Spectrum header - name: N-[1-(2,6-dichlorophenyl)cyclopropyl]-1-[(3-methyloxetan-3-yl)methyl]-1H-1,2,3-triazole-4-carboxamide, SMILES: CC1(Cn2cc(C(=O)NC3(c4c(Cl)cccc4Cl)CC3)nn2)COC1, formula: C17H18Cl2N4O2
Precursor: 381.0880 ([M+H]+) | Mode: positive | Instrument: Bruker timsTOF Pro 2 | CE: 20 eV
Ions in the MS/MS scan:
85.065 (3, C5H9O+), 149.015 (2, C9H6Cl+), 150.024 (7, C9H7Cl+), 184.992 (38, C9H7Cl2+), 202.019 (24, C9H10Cl2N+), 214.019 (2), 269.025 (7), 297.032 (5, C12H11Cl2N4O+), 298.040 (7), 353.081 (6), 381.088 (100, C17H19Cl2N4O2+)
CCS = 272.6
